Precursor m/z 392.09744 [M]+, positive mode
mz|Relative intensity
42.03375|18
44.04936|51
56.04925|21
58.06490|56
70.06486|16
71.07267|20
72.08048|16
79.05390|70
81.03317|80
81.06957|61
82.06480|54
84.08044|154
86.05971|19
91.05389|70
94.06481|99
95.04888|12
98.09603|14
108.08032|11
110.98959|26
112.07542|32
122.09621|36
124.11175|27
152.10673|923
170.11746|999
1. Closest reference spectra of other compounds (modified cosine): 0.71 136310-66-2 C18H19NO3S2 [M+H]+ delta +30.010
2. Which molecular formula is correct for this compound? C19H22NO4S2+
3. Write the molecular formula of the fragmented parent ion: C19H22NO4S2+
4. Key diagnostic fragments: 84.08044 = tetrahydropyridinium (piperidine type)
5. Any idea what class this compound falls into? Oxazinanes / Morpholines
6. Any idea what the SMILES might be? c1(C(O)(C(=O)OC2CC3C4OC4C(C2)[N+]3(C)C)c2cccs2)cccs1
7. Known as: Tiotropium
8. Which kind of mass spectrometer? Orbitrap ID-X
9. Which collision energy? NCE 60%
